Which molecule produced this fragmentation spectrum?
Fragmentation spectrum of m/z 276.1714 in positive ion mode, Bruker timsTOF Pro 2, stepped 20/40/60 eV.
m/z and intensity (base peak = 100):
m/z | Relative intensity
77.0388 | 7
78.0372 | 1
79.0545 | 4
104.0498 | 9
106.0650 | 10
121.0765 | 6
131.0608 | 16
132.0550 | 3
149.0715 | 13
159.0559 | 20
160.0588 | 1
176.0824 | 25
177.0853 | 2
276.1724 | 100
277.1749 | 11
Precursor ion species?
[M+H]+
What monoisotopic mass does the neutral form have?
275.1634
Precursor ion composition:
C15H22N3O2+
Which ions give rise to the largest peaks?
176.0824 C9H10N3O+; 159.0559 C9H7N2O+; 132.0550 C7H6N3+; 131.0608 C8H7N2+; 106.0650 C7H8N+; 79.0545 C6H7+
What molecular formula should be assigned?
C15H21N3O2
What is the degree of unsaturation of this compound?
7
Which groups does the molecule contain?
amide, alcohol, pyridine, imidazole
SMILES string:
CCC(C)(CCO)NC(=O)c1ccc2cncn2c1C
